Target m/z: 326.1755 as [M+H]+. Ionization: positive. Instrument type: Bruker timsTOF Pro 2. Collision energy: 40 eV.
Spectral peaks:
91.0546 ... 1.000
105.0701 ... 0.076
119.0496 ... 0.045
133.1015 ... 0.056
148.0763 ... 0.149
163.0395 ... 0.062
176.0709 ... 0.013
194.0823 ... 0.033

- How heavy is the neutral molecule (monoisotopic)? 325.1678
- Precursor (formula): C20H24NO3+
- Annotate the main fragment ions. 148.0763 C9H10NO+, 105.0701 C8H9+, 91.0546 C7H7+
- What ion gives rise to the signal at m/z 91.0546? C7H7+
- To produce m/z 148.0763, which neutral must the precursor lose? C11H14O2
- Identify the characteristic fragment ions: 91.0546 = benzyl/tropylium
- What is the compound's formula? C20H23NO3
- RDBE: 10
- What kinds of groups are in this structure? carboxylic acid, amide, benzene ring
- Can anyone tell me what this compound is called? 2-{3-[methyl(2-methyl-1-phenylpropyl)carbamoyl]phenyl}acetic acid
- Propose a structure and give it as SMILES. CC(C)C(c1ccccc1)N(C)C(=O)c1cccc(CC(=O)O)c1
